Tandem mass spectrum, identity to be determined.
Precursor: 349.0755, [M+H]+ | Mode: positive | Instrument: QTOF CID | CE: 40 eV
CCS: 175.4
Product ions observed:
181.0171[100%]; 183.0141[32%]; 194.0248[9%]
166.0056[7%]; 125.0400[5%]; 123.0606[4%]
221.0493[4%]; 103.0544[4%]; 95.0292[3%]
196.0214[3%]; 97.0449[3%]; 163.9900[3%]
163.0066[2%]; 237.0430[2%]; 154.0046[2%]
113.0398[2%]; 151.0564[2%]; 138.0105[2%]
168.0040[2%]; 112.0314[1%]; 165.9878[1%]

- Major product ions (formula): 125.0400 C7H6FO+, 123.0606 C8H8F+, 103.0544 C8H7+, 97.0449 C6H6F+, 95.0292 C6H4F+
- The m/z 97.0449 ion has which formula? C6H6F+
- Molecular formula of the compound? C17H14ClFN2O3
- Unsaturation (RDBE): 11
- Substructure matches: alcohol, benzene ring, pyrimidine, aryl fluoride, aryl chloride
- Name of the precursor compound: 7-chloro-3-[3-(4-fluorophenoxy)-2-hydroxypropyl]-3,4-dihydroquinazolin-4-one
- Annotated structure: O=c1c2ccc(Cl)cc2ncn1CC(O)COc1ccc(F)cc1
